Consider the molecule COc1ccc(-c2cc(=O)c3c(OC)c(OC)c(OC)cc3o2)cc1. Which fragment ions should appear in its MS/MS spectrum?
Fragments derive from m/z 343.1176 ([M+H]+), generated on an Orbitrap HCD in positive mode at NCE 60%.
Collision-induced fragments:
133.0650=49 135.0442=32 150.0313=20 153.0184=99 181.0134=30 239.0705=30 267.0654=26 281.0813=51 282.0890=24 284.0683=30 285.0762=100 299.0919=41 309.0760=35 311.0553=34 313.0708=65 325.0709=21
